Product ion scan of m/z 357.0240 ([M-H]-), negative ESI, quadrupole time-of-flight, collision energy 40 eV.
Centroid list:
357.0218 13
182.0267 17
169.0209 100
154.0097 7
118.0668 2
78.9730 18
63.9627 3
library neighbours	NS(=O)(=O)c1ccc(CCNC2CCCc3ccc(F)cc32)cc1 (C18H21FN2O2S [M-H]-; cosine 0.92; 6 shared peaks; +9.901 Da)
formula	C15H16Cl2N2O2S
smiles	c1cc(S(N)(=O)=O)ccc1CCNCc1c(Cl)cccc1Cl
name	4-(2-{[(2,6-dichlorophenyl)methyl]amino}ethyl)benzene-1-sulfonamide
